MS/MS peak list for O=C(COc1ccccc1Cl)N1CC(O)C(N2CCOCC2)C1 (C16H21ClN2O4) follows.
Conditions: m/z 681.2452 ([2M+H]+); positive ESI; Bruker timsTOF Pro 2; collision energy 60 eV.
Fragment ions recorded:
MEDIUM [5-30%]: 100.077 [C5H10NO+]	173.129 [C8H17N2O2+]	208.052 [C11H11ClNO+]	236.046 [C12H11ClNO2+]. STRONG [>30%]: 197.127 [C10H17N2O2+]	297.099 [C14H18ClN2O3+]	341.126 [C16H22ClN2O4+].
